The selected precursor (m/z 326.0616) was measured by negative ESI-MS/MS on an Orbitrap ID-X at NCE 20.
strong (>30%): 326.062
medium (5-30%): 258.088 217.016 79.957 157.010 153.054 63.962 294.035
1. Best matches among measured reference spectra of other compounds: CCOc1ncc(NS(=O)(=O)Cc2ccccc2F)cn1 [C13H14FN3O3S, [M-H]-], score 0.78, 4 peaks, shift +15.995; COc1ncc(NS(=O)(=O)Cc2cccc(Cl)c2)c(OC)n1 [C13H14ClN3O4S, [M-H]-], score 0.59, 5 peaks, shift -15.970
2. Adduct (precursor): [M-H]-
3. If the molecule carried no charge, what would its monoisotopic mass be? 327.0689
4. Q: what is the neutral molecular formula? C13H14FN3O4S
5. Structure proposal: COc1ncc(NS(=O)(=O)Cc2ccccc2F)c(OC)n1
